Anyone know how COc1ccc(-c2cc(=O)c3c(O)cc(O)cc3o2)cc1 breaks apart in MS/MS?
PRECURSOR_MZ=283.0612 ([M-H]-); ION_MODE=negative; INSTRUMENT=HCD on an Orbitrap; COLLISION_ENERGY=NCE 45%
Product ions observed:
Low	151.0033 [C7H3O4-] 239.0342 [C14H7O4-]
Mid	240.0420 [C14H8O4-]
High	268.0366 [C15H8O5-]
